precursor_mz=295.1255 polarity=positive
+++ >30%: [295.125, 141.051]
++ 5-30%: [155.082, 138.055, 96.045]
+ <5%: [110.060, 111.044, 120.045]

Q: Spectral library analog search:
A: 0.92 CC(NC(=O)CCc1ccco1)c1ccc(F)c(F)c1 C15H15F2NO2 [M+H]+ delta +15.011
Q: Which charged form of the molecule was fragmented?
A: [M+H]+
Q: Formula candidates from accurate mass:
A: C10H22N4O2S2 (-0.7 ppm), C15H16F2N2O2 (+0.8 ppm), C9H18F4N2O4 (-7.0 ppm), C13H15F5N2 (+9.1 ppm); 32 CHNOPSFCl formulas within 10 ppm
Q: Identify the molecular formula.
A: C15H16F2N2O2
Q: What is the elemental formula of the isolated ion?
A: C15H17F2N2O2+
Q: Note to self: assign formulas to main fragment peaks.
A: 155.082 C7H11N2O2+; 141.051 C8H7F2+; 138.055 C7H8NO2+
Q: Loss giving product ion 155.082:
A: C8H6F2
Q: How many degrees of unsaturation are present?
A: 8
Q: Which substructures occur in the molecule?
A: amide, benzene ring, aryl fluoride
Q: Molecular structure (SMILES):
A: CCc1noc(C)c1C(=O)NC(C)c1ccc(F)c(F)c1
Q: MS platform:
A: Bruker timsTOF Pro 2
Q: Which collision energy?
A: 20 eV
Q: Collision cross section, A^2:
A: 170.5
